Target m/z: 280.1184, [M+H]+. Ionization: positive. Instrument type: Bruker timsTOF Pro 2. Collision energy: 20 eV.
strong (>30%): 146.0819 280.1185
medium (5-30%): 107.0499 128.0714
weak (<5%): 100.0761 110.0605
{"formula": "C14H17NO5", "smiles": "c1cc(CC(=O)N2CCC(O)(C(=O)O)CC2)ccc1O"}
